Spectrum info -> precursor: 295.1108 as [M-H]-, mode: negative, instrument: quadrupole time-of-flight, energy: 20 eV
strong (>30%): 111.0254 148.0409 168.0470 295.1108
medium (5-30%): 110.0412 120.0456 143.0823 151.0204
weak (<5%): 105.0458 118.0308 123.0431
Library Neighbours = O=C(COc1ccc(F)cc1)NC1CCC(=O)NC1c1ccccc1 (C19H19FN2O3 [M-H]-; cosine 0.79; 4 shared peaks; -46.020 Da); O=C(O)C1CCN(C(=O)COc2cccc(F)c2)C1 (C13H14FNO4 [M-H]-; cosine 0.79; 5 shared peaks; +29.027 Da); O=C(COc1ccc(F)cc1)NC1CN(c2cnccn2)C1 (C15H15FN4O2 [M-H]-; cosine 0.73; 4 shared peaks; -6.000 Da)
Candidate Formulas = C8H21N6O2PS (-1.2 ppm), C12H22FO5P (-2.7 ppm), C14H17FN2O4 (+2.8 ppm), C14H20N2O3S (-4.7 ppm); 32 CHNOPSFCl formulas within 10 ppm
Formula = C14H17FN2O4
Fragments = 168.0470 C8H7FNO2-; 151.0204 C8H4FO2-; 148.0409 C8H6NO2-; 143.0823 C6H11N2O2-; 120.0456 C7H6NO-; 111.0254 C6H4FO-
Smiles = NC(=O)C1(O)CCN(C(=O)COc2ccccc2F)CC1
